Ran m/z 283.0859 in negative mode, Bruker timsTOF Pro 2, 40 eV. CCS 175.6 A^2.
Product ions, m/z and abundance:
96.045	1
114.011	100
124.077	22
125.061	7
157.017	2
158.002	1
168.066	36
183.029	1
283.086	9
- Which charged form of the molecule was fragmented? [M-H]-
- Neutral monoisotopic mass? 284.0928
- Precursor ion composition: C13H16ClN2O3-
- Assign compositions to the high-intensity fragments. 168.066 C8H10NO3-; 125.061 C7H9O2-; 124.077 C7H10NO-; 114.011 C5H5ClN-
- formula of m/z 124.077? C7H10NO-
- Which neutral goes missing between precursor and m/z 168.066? C5H6ClN
- Formula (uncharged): C13H17ClN2O3
- Annotated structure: Cn1cc(Cl)cc1C(=O)NC1CCC(C(=O)O)CC1
